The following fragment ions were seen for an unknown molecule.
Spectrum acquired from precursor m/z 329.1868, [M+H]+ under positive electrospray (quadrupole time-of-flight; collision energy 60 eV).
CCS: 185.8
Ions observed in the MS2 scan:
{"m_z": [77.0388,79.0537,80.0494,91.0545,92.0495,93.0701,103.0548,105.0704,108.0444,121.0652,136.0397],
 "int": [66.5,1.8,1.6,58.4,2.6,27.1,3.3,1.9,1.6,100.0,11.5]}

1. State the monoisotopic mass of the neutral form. 328.1787
2. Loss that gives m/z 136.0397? C12H19NO
3. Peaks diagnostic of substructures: 91.0545 = benzyl/tropylium, 77.0388 = phenyl
4. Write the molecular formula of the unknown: C19H24N2O3
5. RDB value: 9
6. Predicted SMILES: CCC(C)Oc1cc(C)ccc1CNC(=O)c1c[nH]c(C)cc1=O
7. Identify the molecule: N-{[2-(butan-2-yloxy)-4-methylphenyl]methyl}-6-methyl-4-oxo-1,4-dihydropyridine-3-carboxamide
